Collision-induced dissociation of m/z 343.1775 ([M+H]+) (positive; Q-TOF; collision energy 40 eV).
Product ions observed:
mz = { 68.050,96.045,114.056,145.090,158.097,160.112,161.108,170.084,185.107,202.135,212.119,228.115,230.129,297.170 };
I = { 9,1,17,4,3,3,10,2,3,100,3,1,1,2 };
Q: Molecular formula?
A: C18H22N4O3
Q: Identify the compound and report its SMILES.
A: O=C(O)C1CCC(C(=O)Nc2cc(C)n(-c3cc(C)cc(C)c3)n2)N1
